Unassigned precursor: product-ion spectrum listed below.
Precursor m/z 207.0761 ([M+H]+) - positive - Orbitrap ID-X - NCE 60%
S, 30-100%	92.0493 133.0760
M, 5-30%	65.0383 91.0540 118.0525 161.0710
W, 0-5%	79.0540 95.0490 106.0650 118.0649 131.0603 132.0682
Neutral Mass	206.0691
Precursor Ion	C10H11N2O3+
Fragments	161.0710 C9H9N2O+, 133.0760 C8H9N2+, 118.0525 C7H6N2+
Neutral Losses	CH2O2 (formic acid (or H2O + CO)) to 161.0710
Formula	C10H10N2O3
Rdbe	7
Groups	carboxylic acid, benzene ring, imidazole
Smiles	Cn1c(=O)n(CC(=O)O)c2ccccc21
